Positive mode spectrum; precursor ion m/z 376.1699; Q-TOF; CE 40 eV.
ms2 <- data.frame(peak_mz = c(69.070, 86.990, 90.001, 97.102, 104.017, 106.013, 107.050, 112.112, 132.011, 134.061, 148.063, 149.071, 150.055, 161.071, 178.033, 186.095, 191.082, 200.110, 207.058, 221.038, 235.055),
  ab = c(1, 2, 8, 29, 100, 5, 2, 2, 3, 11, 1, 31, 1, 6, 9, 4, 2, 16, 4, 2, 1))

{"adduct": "[M+H]+", "neutral_mass": "375.1617", "formula": "C19H25N3O3S", "fragments": "207.058 C10H11N2OS+; 200.110 C10H18NOS+; 186.095 C9H16NOS+; 161.071 C9H9N2O+; 149.071 C8H9N2O+; 104.017 C3H6NOS+; 97.102 C7H13+; 90.001 C2H4NOS+", "smiles": "COc1cccc(-c2noc(CSCC(=O)NC3CCCCC3C)n2)c1"}
